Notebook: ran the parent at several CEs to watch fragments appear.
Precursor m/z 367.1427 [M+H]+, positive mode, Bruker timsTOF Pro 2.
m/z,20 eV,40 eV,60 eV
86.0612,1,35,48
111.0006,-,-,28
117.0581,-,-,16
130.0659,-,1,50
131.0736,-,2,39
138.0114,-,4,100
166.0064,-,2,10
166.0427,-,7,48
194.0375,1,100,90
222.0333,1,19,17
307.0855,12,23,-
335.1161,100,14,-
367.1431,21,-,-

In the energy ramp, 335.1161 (C17H20ClN2O3+) starts as the base peak and 138.0114 (C7H5ClN+) ends as it.
1. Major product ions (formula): 335.1161 C17H20ClN2O3+, 307.0855 C15H16ClN2O3+, 194.0375 C10H9ClNO+, 166.0427 C9H9ClN+, 166.0064 C8H5ClNO+, 138.0114 C7H5ClN+, 131.0736 C9H9N+, 130.0659 C9H8N+
2. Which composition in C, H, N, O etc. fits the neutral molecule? C18H23ClN2O4
3. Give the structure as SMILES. COCCC1COCCN1C(=O)C1CCN(c2ccc(Cl)cc2)C1=O
